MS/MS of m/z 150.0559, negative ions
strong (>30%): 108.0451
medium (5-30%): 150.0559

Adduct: [M-H]-. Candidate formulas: C8H9NO2 (-1.0 ppm), C3H10ClN5 (+4.7 ppm). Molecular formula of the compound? C8H9NO2. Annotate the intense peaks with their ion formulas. 108.0451 C6H6NO-. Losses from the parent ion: C2H2O (ketene) to 108.0451. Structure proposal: CC(=O)Nc1ccccc1O. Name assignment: 2-Acetamidophenol. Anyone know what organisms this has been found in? Streptomyces xanthophaeus, Huperzia serrata. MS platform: Orbitrap ID-X. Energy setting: 20% (normalized).
